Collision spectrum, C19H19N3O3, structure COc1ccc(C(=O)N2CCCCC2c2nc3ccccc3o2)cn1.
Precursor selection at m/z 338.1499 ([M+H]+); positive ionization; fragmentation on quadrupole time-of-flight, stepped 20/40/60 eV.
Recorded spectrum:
338.1506;100|219.1137;33|136.0401;1000|
108.0449;88|95.0133;85|93.0213;31
Ion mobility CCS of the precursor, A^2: 181.6
